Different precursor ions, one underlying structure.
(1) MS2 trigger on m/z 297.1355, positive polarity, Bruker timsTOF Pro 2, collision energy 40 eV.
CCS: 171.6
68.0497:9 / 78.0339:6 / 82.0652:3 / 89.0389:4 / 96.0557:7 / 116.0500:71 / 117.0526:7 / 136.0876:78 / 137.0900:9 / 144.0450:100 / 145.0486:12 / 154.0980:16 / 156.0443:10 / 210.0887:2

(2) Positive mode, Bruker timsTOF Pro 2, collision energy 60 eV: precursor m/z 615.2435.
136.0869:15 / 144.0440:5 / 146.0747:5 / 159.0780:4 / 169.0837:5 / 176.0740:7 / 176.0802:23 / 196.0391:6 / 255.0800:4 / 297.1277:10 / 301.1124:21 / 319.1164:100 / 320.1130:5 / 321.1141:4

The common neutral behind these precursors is 296.1282 from 297.1355 as [M+H]+, 296.1271 from 615.2435 as [2M+Na]+.
- Give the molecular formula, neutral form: C16H16N4O2
- Determine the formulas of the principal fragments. from the [2M+Na]+ precursor, 319.1164 C16H16N4NaO2+, 176.0802 C7H11N3NaO+, 144.0440 C9H6NO+, 136.0869 C7H10N3+
- SMILES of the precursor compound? Cc1nnc(COC(=O)c2cccc3cc[nH]c23)n1C1CC1
